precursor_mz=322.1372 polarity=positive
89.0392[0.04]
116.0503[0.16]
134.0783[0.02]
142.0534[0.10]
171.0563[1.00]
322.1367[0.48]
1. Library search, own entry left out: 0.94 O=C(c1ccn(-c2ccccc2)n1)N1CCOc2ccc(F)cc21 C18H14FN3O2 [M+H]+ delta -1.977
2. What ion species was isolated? [M+H]+
3. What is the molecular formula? C16H17F2N3O2
4. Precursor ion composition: C16H18F2N3O2+
5. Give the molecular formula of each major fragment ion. 116.0503 C5H7FNO+, 89.0392 C4H6FO+
6. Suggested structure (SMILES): O=C(c1ccn(-c2ccccc2)n1)N1CCC(O)(C(F)F)CC1
7. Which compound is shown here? 4-(difluoromethyl)-1-(1-phenyl-1H-pyrazole-3-carbonyl)piperidin-4-ol
8. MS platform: Bruker timsTOF Pro 2
9. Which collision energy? 20/40/60 eV combined
10. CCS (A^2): 172.1
